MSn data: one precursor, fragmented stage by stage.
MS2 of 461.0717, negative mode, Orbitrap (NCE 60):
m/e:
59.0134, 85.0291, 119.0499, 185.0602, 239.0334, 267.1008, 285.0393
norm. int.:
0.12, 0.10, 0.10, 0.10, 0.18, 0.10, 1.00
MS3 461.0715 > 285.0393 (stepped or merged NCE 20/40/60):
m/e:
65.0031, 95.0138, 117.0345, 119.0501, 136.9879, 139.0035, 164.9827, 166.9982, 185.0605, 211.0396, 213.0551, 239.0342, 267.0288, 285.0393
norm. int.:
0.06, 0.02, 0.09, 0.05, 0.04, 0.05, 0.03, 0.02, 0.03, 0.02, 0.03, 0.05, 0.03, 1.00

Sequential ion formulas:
C21H17O12- -(C6H8O6)-> C15H9O6-
Note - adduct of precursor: [M-H]-. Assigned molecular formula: C21H18O12. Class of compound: Phenylpropanoids and polyketides > Flavonoids > Flavonoid glycosides. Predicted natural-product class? Shikimates and Phenylpropanoids / Flavonoids / Flavones. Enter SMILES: O=C(O)C1OC(Oc2cc3oc(-c4ccc(O)cc4)cc(=O)c3c(O)c2O)C(O)C(O)C1O. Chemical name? Scutellarin. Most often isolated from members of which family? Lamiaceae.
